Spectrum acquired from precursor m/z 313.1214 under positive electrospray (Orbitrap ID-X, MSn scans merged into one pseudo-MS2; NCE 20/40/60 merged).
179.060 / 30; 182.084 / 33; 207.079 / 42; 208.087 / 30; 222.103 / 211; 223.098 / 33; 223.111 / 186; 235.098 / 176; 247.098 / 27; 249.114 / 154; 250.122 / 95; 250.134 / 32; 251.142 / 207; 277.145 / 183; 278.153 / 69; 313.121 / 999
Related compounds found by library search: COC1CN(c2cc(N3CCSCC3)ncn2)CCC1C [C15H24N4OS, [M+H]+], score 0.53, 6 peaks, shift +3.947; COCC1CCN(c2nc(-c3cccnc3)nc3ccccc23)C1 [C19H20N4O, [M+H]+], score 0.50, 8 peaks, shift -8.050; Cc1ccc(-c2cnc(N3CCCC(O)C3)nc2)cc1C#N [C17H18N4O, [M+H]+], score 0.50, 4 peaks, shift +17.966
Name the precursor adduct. [M+H]+
Exact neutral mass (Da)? 312.1142
Provide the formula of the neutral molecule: C17H17ClN4
Precursor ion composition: C17H18ClN4+
Peak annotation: 277.145 C17H17N4+; 249.114 C15H13N4+; 235.098 C14H11N4+
Structure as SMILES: Cc1cc(N2CCCC2)n2ncc(-c3ccccc3Cl)c2n1
